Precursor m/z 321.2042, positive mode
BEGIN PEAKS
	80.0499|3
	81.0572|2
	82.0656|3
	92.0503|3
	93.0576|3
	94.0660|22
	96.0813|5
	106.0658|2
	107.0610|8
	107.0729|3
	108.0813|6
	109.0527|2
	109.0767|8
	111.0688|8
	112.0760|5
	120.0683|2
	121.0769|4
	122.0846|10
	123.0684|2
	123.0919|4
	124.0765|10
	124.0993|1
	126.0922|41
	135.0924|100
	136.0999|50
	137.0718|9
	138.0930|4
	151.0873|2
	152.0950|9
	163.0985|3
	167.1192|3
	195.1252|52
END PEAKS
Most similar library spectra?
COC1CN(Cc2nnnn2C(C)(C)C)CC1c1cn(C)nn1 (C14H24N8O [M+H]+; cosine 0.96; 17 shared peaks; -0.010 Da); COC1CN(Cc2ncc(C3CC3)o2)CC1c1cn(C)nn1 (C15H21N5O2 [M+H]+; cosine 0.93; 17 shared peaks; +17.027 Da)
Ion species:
[M+H]+
Anyone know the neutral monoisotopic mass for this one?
320.1961
What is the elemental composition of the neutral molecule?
C15H24N6O2
Note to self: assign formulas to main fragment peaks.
195.1252 C9H15N4O+; 122.0846 C7H10N2+; 94.0660 C6H8N+
Write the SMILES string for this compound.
COC1CN(Cc2nc(CC(C)C)no2)CC1c1cn(C)nn1
Which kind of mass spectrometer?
Bruker timsTOF Pro 2
Which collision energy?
40 eV
CCS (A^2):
179.8
